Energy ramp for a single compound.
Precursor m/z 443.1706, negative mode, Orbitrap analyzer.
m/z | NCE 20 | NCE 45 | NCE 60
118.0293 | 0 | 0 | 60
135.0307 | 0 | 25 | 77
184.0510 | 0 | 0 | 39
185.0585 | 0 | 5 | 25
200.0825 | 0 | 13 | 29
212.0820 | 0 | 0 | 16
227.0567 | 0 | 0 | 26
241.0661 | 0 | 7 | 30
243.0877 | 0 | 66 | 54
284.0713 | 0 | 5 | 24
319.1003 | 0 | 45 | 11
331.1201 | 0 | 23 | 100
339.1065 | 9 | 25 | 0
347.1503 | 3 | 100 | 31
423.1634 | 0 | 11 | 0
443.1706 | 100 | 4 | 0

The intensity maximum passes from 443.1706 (C23H22F3N4O2-) at low energy to 331.1201 (C19H15N4O2-) at high energy.
1. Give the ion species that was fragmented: [M-H]-
2. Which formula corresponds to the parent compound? C23H23F3N4O2
3. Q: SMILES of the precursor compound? COc1ccc(C2CC(C(F)(F)F)n3ncc(C(=O)NCCc4ccccc4)c3N2)cc1
